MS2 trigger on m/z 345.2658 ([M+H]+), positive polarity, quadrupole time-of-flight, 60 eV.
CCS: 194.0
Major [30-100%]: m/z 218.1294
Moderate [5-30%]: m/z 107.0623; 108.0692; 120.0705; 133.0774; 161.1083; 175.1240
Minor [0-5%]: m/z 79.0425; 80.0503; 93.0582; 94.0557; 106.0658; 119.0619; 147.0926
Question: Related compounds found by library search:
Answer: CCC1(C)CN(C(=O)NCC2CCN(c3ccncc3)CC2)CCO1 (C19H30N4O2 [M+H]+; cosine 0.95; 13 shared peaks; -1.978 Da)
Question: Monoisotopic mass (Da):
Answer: 344.2576
Question: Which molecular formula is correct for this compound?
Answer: C20H32N4O
Question: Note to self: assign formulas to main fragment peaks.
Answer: 218.1294 C12H16N3O+, 175.1240 C11H15N2+, 161.1083 C10H13N2+, 147.0926 C9H11N2+, 133.0774 C8H9N2+, 120.0705 C7H8N2+, 108.0692 C6H8N2+, 107.0623 C6H7N2+
Question: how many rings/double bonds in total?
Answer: 7
Question: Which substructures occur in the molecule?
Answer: urea; pyridine; piperidine
Question: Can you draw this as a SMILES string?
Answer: CC(C)N(CC1CCC1)C(=O)NCC1CCN(c2ccncc2)CC1
Question: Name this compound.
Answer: 3-(cyclobutylmethyl)-3-(propan-2-yl)-1-{[1-(pyridin-4-yl)piperidin-4-yl]methyl}urea
